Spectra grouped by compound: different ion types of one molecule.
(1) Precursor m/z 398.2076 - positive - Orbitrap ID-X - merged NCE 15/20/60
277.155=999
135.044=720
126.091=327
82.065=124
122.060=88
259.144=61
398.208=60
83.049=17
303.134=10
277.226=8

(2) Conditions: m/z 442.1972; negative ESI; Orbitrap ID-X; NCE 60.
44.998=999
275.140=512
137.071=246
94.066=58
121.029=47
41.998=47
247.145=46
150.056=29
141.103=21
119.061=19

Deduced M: 397.2003 from 398.2076 as [M+H]+; 397.1990 from 442.1972 as [M+HCOO]-.
Q: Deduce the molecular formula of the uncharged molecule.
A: C22H27N3O4
Q: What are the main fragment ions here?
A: from the [M+HCOO]- precursor, 275.140 C15H19N2O3-, 137.071 C7H9N2O-, 121.029 C7H5O2-, 94.066 C6H8N-, 44.998 CHO2-
Q: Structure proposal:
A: Cc1cc(C)c(C(=O)N2CCC(CC(=O)NCc3ccc4c(c3)OCO4)CC2)[nH]1
Q: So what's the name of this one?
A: N-[(2H-1,3-BENZODIOXOL-5-YL)METHYL]-2-[1-(3,5-DIMETHYL-1H-PYRROLE-2-CARBONYL)PIPERIDIN-4-YL]ACETAMIDE
